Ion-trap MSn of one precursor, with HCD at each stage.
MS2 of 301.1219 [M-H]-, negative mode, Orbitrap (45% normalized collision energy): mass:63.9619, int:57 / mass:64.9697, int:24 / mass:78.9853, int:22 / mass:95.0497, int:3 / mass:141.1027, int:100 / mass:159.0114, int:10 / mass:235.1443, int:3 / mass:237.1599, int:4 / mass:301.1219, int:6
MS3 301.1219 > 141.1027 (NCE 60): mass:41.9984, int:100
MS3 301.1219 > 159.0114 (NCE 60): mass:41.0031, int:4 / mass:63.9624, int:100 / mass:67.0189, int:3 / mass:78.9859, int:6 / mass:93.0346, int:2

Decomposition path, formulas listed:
C13H21N2O4S- -(C6H8O3S)-> C7H13N2O-
C13H21N2O4S- -(C7H14N2O)-> C6H7O3S-
FORMULA: C13H22N2O4S
SMILES: C1CCC(C(=O)NNC(=O)CC2CCS(=O)(=O)C2)CC1
NAME: N'-[2-(1,1-dioxidotetrahydro-3-thienyl)acetyl]cyclohexanecarbohydrazide
